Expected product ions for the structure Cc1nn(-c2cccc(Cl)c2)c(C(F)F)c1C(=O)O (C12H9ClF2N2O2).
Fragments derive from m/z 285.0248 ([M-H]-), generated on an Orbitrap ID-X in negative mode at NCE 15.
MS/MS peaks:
• 221.028 0.65
• 241.035 1.00
• 285.024 0.21
